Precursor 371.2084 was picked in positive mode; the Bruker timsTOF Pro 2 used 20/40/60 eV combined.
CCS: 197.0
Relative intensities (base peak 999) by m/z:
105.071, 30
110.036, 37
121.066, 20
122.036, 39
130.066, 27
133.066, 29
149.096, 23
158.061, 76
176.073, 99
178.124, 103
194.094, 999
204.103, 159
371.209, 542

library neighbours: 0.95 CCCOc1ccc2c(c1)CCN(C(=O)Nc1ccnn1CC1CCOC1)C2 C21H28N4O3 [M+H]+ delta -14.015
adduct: [M+H]+
candidate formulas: C20H26N4O3 (+1.7 ppm), C12H31ClN8OS (-5.1 ppm), C15H35ClN4S2 (+5.3 ppm), C10H30N10OS2 (-9.2 ppm); 57 CHNOPSFCl formulas within 10 ppm
formula: C20H26N4O3
smiles: CCOc1ccc2c(c1)CN(C(=O)Nc1ccnn1CC1CCOC1)CC2
